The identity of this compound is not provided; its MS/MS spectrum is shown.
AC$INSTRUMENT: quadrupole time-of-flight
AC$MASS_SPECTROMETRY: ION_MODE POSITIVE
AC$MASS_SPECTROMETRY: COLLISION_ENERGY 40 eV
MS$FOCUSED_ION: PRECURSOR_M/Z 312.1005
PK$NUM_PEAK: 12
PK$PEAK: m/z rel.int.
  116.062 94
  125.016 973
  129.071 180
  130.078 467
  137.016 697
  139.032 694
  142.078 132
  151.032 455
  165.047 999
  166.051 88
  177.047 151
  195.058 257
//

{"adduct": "[M+H]+", "formula": "C15H18ClNO4", "smiles": "CN(CC(=O)O)C(=O)C1(c2ccc(Cl)cc2)CCOCC1"}
